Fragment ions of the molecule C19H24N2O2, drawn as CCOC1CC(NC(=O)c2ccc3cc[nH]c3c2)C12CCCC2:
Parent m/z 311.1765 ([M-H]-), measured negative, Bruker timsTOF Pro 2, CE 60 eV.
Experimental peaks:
STRONG [30-100%] | 115.043 [C8H5N-],116.051 [C8H6N-]
MEDIUM [5-30%] | 114.035 [C8H4N-],141.047 [C9H5N2-],185.072 [C11H9N2O-]
WEAK [0-5%] | 171.057 [C10H7N2O-]
Collision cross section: 187.1
